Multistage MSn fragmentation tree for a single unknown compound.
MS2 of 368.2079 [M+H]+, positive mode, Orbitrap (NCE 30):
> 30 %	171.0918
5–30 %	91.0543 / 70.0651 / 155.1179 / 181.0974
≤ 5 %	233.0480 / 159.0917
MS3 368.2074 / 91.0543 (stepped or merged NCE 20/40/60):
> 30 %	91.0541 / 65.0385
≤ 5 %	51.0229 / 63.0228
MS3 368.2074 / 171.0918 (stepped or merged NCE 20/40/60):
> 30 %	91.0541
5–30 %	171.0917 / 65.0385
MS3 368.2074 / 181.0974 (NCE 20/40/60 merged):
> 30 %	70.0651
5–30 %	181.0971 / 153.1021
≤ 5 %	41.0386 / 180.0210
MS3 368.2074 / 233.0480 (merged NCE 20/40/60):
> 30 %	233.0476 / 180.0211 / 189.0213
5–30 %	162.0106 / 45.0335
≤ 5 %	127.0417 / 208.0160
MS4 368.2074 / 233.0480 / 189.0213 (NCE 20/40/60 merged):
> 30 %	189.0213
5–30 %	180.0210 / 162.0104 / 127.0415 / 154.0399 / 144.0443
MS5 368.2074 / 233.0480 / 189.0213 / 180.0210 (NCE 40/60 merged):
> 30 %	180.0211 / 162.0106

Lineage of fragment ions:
C20H26N5O2+, minus C13H19N5O2 gives C7H7+
C20H26N5O2+, minus C9H15N3O2 gives C11H11N2+
C20H26N5O2+, minus C11H13N3 gives C9H13N2O2+
Formula	C20H25N5O2
Smiles	O=C(NC1CC1)C1CCCN1C(=O)NCc1cnn(Cc2ccccc2)c1
